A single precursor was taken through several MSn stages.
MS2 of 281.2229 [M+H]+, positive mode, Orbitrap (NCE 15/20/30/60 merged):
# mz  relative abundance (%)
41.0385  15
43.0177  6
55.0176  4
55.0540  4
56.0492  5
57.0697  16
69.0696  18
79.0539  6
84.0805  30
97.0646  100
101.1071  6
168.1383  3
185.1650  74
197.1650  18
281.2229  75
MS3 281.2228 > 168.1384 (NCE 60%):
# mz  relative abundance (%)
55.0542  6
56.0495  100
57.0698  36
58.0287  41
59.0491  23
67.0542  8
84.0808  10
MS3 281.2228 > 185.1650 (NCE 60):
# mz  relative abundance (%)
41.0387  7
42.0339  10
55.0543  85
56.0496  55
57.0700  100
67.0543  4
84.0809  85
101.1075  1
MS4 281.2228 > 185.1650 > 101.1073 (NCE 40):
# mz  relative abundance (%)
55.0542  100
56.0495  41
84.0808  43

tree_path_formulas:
C16H29N2O2+ -(C6H11NO)-> C10H18NO+
C16H29N2O2+ -(C6H8O)-> C10H21N2O+ -(C5H8O)-> C5H13N2+
Formula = C16H28N2O2
Smiles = CC1(C)CC1C(=O)NC1CCN(C(=O)CC(C)C)CC1
